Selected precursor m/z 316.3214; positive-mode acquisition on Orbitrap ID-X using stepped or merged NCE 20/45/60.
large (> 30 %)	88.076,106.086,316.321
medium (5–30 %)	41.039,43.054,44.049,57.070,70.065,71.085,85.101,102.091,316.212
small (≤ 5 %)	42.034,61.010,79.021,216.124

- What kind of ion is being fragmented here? [M+NH4]+
- Anyone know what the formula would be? C19H38O2
- Fingerprint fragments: 57.070 = butyl cation
- Biosynthesis-based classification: Fatty acids; Fatty esters; Wax monoesters
- Propose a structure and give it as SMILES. CCCCCCCCCCCCCCCCCC(=O)OC
- Annotated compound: Methyl stearate
- Occurs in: Vaccinium vitis-idaea, Pueraria montana, Cinnamomum philippinense and 1 more
